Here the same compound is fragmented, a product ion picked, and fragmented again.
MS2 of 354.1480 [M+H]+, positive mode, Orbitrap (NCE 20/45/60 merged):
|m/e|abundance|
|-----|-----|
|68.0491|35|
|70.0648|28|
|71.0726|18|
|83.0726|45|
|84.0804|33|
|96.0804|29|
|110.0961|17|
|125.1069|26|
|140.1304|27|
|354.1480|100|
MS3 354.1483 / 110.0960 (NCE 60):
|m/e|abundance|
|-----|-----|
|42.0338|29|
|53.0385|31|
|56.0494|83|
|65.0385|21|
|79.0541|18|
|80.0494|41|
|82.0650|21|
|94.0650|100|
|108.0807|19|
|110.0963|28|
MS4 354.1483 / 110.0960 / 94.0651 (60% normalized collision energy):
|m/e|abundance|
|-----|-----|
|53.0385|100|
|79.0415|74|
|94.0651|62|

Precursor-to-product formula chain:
C16H24N3O4S+, minus C9H12N2O4S gives C7H12N+, minus CH4 gives C6H8N+
formula: C16H23N3O4S
smiles: Cc1cc([N+](=O)[O-])c(C)c(S(=O)(=O)N(C)C2CN3CCC2CC3)c1
